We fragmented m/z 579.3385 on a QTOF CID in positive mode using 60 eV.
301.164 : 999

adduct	[2M+Na]+
neutral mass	278.1743
formula	C14H22N4O2
rdbe	6
